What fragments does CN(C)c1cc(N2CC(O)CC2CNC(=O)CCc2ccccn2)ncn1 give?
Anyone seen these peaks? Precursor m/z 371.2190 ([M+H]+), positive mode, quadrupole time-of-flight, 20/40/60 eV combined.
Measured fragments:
78.034; 0.041
106.066; 0.355
134.061; 1.000
181.109; 0.025
203.130; 0.045
221.140; 0.093
238.166; 0.028
371.220; 0.349
